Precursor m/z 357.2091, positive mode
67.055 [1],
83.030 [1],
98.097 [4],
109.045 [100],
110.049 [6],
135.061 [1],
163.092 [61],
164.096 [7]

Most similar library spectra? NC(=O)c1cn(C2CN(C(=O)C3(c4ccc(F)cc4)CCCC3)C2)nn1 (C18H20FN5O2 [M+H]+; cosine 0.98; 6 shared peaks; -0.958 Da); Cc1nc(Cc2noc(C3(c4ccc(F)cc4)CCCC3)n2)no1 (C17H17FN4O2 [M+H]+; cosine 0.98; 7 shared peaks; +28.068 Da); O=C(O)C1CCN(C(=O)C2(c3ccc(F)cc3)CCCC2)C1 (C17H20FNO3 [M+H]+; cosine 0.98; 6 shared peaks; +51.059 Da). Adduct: [M+H]+. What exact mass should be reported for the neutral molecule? 356.2012. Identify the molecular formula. C20H25FN4O. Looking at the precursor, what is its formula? C20H26FN4O+. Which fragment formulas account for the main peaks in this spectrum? 163.092 C11H12F+; 109.045 C7H6F+; 98.097 C6H12N+. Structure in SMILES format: O=C(N1CCC(Cn2cncn2)CC1)C1(c2ccccc2F)CCCC1. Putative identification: 1-[1-(2-fluorophenyl)cyclopentanecarbonyl]-4-[(1H-1,2,4-triazol-1-yl)methyl]piperidine. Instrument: Bruker timsTOF Pro 2. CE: 40 eV. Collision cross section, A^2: 179.7.
